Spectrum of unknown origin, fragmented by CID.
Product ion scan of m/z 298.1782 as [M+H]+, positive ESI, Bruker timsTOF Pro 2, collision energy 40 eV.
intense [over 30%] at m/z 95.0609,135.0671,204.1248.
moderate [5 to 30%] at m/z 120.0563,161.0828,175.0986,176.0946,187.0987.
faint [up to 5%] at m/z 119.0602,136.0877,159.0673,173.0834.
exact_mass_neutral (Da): 297.1702
Identify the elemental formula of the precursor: C15H20N7+
Fragment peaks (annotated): 204.1248 C10H14N5+; 161.0828 C8H9N4+; 135.0671 C6H7N4+; 120.0563 C6H6N3+; 95.0609 C5H7N2+
Looking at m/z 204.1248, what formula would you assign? C10H14N5+
Which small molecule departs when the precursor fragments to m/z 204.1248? C5H6N2
What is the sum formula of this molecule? C15H19N7
Degrees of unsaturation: 10
Structural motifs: tertiary amine, aniline nitrogen, pyrrolidine, imidazole, pyrazole
Deduced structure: Cc1n[nH]cc1CN1CCC(Nc2ccc3nccn3n2)C1
